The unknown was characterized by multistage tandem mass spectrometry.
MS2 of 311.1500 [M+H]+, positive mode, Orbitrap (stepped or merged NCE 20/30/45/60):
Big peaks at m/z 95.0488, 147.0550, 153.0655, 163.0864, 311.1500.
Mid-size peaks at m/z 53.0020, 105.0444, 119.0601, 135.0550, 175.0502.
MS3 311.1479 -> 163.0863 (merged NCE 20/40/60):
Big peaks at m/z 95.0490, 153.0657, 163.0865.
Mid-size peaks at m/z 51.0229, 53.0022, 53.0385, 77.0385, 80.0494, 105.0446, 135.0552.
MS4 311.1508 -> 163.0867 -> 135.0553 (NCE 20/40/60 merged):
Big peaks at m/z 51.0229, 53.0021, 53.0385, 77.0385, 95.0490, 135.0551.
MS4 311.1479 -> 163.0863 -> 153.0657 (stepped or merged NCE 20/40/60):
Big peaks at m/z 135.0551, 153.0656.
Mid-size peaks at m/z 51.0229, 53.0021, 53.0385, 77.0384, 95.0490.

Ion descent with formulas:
C17H19N4O2+ -(C8H8N2O)-> C9H11N2O+ -(C2H4)-> C7H7N2O+
1. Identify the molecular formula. C17H18N4O2
2. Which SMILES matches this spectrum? CCn1nc(C2CC2)cc1C(=O)N1CC(=O)Nc2ccccc21
